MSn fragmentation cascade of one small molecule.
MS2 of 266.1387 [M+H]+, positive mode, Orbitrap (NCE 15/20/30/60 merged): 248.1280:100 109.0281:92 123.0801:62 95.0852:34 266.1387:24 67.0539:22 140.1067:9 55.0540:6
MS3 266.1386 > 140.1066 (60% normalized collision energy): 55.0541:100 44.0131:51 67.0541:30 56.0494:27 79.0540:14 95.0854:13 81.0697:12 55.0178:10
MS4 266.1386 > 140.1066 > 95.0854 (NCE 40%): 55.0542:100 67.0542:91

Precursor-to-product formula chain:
C14H20NO4+ -(C6H6O3)-> C8H14NO+ -(CH3NO)-> C7H11+
Q: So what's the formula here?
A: C14H19NO4
Q: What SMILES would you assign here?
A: c1(C)occc1C(=O)NC1CCCCCC1C(=O)O
